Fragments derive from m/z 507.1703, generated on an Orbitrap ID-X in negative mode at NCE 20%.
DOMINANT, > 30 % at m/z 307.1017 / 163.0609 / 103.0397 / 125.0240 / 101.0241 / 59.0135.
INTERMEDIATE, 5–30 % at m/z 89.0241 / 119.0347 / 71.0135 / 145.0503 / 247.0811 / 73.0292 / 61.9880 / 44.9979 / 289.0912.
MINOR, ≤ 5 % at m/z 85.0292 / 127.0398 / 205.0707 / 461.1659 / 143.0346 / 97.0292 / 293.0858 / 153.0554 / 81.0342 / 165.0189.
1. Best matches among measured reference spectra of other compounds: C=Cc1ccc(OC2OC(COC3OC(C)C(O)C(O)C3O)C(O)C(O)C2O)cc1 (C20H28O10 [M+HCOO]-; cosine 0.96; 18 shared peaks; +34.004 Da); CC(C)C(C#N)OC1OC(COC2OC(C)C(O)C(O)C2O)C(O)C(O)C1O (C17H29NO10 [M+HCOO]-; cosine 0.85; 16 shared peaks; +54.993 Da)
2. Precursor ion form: [M+HCOO]-
3. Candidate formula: C20H30O12
4. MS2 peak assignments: 307.1017 C12H19O9-, 163.0609 C6H11O5-, 103.0397 C4H7O3-
5. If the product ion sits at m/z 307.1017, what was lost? C9H12O5
6. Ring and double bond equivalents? 6
7. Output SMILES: OC1C(O)C(COC2OC(C)C(O)C(O)C2O)OC(Oc2ccc(OC)c(OC)c2)C1O
